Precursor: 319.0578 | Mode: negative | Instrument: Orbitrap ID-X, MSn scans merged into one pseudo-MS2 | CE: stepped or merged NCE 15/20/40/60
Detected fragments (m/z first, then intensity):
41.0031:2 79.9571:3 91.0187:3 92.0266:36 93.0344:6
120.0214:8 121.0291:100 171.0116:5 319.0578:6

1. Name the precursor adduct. [M+Cl]-
2. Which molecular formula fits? C13H16O7
3. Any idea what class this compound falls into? Carbohydrates and carbohydrate conjugates
4. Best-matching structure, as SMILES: OC1C(Oc2ccc(C=O)cc2)OC(CO)C(O)C1O
5. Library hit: Helicide
